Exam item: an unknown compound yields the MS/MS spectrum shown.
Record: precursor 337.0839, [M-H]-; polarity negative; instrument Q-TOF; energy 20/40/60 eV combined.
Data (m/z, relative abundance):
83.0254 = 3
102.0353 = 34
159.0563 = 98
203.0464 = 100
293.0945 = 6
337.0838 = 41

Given [M-H]-, one obtains M = 337.0839 + 1.0073 = 338.0912 Da.
10 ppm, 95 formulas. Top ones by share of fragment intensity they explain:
C11H14N8O3S +0.6 ppm, 100%
C15H15FN2O6 -0.7 ppm, 100%
C18H14N2O5 +2.7 ppm, 100%
C10H18N4O7S +4.6 ppm, 100%
Coverage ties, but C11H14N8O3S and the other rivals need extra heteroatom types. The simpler C18H14N2O5 is right (+2.7 ppm; RDBE 13).
Fragment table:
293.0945 C17H13N2O3-, loss of carbon dioxide (CO2)
203.0464 C10H7N2O3-, loss of C8H6O2
159.0563 C9H7N2O-, loss of C9H6O4
83.0254 C3H3N2O-, loss of C15H10O4
Substructures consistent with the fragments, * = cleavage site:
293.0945 *c1ccc(COC(=O)c2ccc(-c3nnc(C)o3)cc2)cc1
203.0464 *OC(=O)c1ccc(-c2nnc(C)o2)cc1
159.0563 *c1ccc(-c2nnc(C)o2)cc1
83.0254 *c1nnc(C)o1
Match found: C18H14N2O5 / Cc1nnc(-c2ccc(C(=O)OCc3ccc(C(=O)O)cc3)cc2)o1
